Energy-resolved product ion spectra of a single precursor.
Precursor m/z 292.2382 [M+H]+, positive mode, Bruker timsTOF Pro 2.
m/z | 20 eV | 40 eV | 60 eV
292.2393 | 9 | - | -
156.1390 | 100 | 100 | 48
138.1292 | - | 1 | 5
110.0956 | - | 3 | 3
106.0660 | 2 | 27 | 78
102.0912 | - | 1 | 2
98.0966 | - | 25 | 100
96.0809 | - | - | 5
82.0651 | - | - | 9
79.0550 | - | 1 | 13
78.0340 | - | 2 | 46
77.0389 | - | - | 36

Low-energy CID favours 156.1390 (C9H18NO+), whereas high-energy CID favours 98.0966 (C6H12N+).
Propose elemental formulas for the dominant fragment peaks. 156.1390 C9H18NO+, 106.0660 C7H8N+, 98.0966 C6H12N+, 79.0550 C6H7+, 78.0340 C5H4N+, 77.0389 C6H5+
Suggest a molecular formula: C17H29N3O
Resolved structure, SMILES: CC(O)CN1CCC(CN(C)C(C)c2cccnc2)CC1
